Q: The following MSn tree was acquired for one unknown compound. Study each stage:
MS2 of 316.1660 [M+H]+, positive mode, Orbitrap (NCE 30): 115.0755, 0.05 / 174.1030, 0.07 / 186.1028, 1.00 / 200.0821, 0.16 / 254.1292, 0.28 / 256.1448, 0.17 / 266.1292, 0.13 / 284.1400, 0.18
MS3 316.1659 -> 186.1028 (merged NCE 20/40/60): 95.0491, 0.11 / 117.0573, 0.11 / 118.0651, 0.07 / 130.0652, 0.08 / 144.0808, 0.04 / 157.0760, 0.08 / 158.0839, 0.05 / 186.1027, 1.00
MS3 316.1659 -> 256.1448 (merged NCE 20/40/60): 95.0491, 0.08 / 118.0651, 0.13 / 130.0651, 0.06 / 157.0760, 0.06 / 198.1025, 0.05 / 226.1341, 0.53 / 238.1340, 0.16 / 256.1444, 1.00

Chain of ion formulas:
C17H22N3O3+ -(C6H10O3)-> C11H12N3+
C17H22N3O3+ -(C2H4O2)-> C15H18N3O+
1. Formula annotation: C17H21N3O3
2. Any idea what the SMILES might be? c1(C)cc(NC(=O)C2(OC)CCOCC2)nn1-c1ccccc1
